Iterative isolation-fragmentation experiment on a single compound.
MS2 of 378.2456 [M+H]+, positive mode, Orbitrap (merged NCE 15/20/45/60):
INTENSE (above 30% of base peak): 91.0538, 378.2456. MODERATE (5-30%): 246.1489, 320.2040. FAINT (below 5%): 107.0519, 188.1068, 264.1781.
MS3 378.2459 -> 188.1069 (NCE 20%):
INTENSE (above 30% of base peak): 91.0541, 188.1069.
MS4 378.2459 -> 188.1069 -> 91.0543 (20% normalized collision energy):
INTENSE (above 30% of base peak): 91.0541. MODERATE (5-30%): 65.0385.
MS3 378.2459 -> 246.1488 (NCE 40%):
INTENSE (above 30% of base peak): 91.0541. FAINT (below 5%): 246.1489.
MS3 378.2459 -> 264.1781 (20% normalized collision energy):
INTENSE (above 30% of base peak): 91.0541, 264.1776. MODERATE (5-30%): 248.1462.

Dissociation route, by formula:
C21H36NO3Si+ -(C9H22O2Si)-> C12H14NO+ -(C5H7NO)-> C7H7+
C21H36NO3Si+ -(C6H16OSi)-> C15H20NO2+
C21H36NO3Si+ -(C6H10O2)-> C15H26NOSi+
formula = C21H35NO3Si
smiles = CC1(C)OC2CN(Cc3ccccc3)C(CO[Si](C)(C)C(C)(C)C)C2O1
